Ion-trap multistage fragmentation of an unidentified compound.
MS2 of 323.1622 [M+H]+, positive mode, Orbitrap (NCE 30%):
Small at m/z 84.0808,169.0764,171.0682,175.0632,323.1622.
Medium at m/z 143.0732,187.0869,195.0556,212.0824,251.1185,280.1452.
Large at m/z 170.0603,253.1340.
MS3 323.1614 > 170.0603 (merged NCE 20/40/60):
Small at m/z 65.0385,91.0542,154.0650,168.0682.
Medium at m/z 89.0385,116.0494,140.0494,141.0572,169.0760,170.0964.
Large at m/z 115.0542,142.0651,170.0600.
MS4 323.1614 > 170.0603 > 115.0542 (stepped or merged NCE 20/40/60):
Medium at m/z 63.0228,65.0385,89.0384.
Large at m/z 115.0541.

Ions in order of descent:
C17H19N6O+ -(C6H11N5)-> C11H8NO+ -(C2HNO)-> C9H7+
1. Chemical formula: C17H18N6O
2. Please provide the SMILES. Cc1ccnc2ccc(C(=O)NC3(c4nn[nH]n4)CCCC3)cc12
